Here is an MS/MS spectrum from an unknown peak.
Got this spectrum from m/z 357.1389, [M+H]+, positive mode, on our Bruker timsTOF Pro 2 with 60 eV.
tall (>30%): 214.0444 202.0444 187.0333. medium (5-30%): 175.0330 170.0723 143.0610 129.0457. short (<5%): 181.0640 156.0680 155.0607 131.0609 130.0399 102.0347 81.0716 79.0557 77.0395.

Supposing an [M+H]+ ion, M works out to 357.1389 - 1.0073 = 356.1316 Da.
83 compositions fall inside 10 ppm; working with C18H20N4O2S (+2.6 ppm; RDBE 11).
Interpreting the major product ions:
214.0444 C11H8N3S+, loss of C7H13NO2
202.0444 C10H8N3S+, loss of C8H13NO2
170.0723 C10H8N3+, loss of C8H13NO2S
143.0610 C9H7N2+, loss of C9H14N2O2S
129.0457 C8H5N2+, loss of C10H16N2O2S
81.0716 C6H9+, loss of C12H12N4O2S
79.0557 C6H7+, loss of C12H14N4O2S
Structure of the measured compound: N-(oxepan-4-yl)-2-[2-(1,3-thiazol-4-yl)-1H-1,3-benzodiazol-1-yl]acetamide, C18H20N4O2S, O=C(Cn1c(-c2cscn2)nc2ccccc21)NC1CCCOCC1.
